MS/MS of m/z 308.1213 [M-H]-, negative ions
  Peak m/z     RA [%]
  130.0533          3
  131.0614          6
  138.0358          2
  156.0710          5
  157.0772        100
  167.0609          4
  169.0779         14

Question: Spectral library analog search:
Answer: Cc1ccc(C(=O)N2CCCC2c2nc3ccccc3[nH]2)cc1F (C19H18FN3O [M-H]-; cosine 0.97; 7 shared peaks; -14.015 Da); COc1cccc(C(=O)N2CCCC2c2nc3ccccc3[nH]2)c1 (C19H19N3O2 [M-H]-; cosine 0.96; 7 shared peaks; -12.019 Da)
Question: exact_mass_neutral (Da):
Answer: 309.1277
Question: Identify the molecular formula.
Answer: C18H16FN3O
Question: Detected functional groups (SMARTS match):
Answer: amide, benzene ring, pyrrolidine, imidazole, aryl fluoride
Question: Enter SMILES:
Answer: O=C(c1cccc(F)c1)N1CCCC1c1nc2ccccc2[nH]1
Question: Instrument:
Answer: Bruker timsTOF Pro 2
Question: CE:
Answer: 40 eV
Question: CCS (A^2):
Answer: 172.9
